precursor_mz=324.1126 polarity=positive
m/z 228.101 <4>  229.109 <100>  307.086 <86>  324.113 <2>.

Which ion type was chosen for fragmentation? [M+H]+
Which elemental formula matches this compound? C13H17N5O3S
Identify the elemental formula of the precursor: C13H18N5O3S+
Which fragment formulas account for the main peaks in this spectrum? 307.086 C13H15N4O3S+, 229.109 C12H13N4O+, 228.101 C12H12N4O+
Annotated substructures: sulfonamide; guanidine; benzene ring; pyrimidine
Proposed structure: CCOc1ccc2nc(NC(N)=NS(C)(=O)=O)nc(C)c2c1
Which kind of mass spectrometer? Orbitrap ID-X
Which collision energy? 30% (normalized)
